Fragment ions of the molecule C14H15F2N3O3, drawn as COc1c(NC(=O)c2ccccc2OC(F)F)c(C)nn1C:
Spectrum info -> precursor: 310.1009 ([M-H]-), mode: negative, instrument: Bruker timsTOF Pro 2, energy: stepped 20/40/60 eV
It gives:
# Abundant [> 30 %]
245.0806 / 260.1036
# Less abundant [5–30 %]
125.0582 / 152.0449
# Low abundance [≤ 5 %]
92.0253 / 93.0350 / 120.0216 / 121.0265 / 295.0794 / 295.0917
